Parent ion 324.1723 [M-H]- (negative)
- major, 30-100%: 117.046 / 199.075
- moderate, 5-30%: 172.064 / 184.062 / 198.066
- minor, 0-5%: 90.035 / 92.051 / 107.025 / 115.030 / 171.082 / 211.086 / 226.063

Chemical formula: C19H23N3O2. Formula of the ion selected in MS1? C19H22N3O2-. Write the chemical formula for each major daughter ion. 198.066 C11H8N3O-; 184.062 C11H8N2O-; 172.064 C10H8N2O-; 92.051 C6H6N-; 90.035 C6H4N-. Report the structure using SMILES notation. Cc1cc(=O)[nH]c(-c2ccc(NC(=O)CCC3CCCC3)cc2)n1. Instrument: Bruker timsTOF Pro 2. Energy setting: 60 eV. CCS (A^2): 192.6.
